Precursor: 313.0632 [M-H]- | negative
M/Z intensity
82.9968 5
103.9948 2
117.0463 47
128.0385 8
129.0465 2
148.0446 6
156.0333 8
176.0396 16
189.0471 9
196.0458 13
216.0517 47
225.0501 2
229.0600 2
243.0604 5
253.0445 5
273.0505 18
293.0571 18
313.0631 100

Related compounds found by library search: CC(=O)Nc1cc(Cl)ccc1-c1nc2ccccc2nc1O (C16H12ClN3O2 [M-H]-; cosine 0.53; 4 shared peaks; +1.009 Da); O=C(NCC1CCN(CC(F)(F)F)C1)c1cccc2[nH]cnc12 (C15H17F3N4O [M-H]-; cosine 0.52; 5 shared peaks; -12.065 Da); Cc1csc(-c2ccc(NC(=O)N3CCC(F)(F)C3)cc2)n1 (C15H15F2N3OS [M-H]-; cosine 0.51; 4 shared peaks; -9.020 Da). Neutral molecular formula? C14H13F3N2OS. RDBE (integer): 8. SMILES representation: O=C(NCC(F)(F)F)c1ccc(NCc2cccs2)cc1. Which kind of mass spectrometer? Bruker timsTOF Pro 2. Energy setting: stepped 20/40/60 eV. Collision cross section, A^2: 176.5.
